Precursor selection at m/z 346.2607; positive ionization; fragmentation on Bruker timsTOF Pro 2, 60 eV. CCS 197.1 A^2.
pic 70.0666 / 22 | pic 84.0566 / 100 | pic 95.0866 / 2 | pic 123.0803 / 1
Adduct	[M+H]+
Neutral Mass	345.2529
Formula	C19H31N5O
Fragments	84.0566 C3H6N3+; 70.0666 C4H8N+
Smiles	Cn1cnnc1C1CCCN1C(=O)NC1CCC2(CCCCC2)CC1
Name	2-(4-methyl-4H-1,2,4-triazol-3-yl)-N-{spiro[5.5]undecan-3-yl}pyrrolidine-1-carboxamide
